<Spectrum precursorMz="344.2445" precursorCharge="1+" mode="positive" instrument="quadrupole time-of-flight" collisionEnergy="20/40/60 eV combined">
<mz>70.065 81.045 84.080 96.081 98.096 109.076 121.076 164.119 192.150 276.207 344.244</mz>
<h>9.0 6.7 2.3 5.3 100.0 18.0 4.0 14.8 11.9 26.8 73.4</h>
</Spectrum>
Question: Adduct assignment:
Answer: [M+H]+
Question: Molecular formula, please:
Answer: C19H29N5O
Question: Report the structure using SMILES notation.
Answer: CCn1nccc1C1OCCCC1CN1CCC(n2ccnc2)CC1
